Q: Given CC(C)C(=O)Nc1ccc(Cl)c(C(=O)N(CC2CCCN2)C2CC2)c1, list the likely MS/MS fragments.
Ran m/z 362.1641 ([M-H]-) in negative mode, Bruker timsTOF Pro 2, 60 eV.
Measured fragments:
<mz>160.0768 172.0276 185.0351 187.0862 195.0456 199.0502 215.0823 221.0501</mz>
<rel>13 100 17 14 82 17 44 34</rel>
CCS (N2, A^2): 187.2
